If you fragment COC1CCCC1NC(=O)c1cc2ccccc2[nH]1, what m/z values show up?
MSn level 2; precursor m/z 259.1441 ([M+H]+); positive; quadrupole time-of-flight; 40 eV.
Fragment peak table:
[144.0450,100%];[116.0501,32%];[118.0658,23%];[89.0394,21%];
[84.0815,7%];[67.0551,3%];[91.0550,3%]
CCS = 161.7
